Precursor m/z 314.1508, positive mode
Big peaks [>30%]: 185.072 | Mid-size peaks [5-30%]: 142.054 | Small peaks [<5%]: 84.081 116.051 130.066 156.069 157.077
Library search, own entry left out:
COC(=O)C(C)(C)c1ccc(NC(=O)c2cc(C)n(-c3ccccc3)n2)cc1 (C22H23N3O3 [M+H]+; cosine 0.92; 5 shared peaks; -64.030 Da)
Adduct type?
[M+H]+
Candidate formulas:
C9H21ClFN7O2 (+1.9 ppm), C17H19N3O3 (+2.8 ppm), C10H24FN5OS2 (+9.2 ppm); 34 CHNOPSFCl formulas within 10 ppm
Best-fit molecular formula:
C17H19N3O3
In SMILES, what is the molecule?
Cc1cc(C(=O)N2CCCCC2C(=O)O)nn1-c1ccccc1
Which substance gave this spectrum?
1-(5-methyl-1-phenyl-1H-pyrazole-3-carbonyl)piperidine-2-carboxylic acid
Instrument:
Bruker timsTOF Pro 2
Energy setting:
40 eV
CCS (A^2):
175.6
